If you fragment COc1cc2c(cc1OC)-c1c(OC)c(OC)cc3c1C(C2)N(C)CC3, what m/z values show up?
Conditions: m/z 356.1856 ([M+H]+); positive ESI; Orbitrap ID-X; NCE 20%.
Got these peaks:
peak_mz: 356.1853 325.1435 310.1201 294.1253
rel_int: 0.37 1.00 0.38 0.66
